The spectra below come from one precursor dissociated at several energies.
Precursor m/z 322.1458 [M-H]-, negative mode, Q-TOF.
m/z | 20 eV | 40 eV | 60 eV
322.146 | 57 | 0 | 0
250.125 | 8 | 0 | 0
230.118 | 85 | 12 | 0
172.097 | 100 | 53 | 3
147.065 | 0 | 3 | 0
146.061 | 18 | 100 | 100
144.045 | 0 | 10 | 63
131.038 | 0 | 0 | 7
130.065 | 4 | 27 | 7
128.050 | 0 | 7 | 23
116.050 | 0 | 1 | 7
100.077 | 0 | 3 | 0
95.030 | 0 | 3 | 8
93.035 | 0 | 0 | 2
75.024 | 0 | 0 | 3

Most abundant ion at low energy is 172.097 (C8H14NO3-); at high energy it is 146.061 (C9H8NO-).
{"fragments": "230.118 C14H16NO2-; 172.097 C8H14NO3-; 146.061 C9H8NO-; 144.045 C9H6NO-; 130.065 C9H8N-", "formula": "C17H22FNO4", "smiles": "O=C(O)CCN(CC1CCCO1)C(=O)CCc1ccccc1F"}
